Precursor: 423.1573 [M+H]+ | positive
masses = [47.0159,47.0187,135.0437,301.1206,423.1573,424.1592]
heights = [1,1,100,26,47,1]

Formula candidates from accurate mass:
C21H19FN6O3 (-0.6 ppm), C16H30F3O5PS (-0.8 ppm), C26H21F3O2 (+1.6 ppm), C15H24ClF5N4O2 (-1.8 ppm), C21H22ClF3N4 (+3.6 ppm); 99 CHNOPSFCl formulas within 5 ppm
Formula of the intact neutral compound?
C21H19FN6O3
Assigned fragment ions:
301.1206 C14H14FN6O+, 135.0437 C8H7O2+
Write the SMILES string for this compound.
c12cnn(-c3ccc(F)cc3)c1nc(NCc1ccc3c(c1)OCO3)nc2NCCO
MS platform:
Orbitrap ID-X
CE:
NCE 20%
